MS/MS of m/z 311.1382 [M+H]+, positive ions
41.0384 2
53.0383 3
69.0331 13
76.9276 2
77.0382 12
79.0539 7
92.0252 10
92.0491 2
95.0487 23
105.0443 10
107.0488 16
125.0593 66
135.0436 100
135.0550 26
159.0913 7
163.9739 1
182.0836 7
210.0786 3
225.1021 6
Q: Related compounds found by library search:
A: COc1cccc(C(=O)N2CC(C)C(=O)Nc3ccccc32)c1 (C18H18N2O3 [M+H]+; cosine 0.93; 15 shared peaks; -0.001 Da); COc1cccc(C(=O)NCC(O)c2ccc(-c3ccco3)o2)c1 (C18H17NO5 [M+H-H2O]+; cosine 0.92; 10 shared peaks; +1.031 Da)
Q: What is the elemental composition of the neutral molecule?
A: C18H18N2O3
Q: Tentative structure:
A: COc1cccc(C(=O)N2c3ccccc3NC(=O)CC2C)c1
Q: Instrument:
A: Orbitrap ID-X
Q: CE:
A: NCE 60
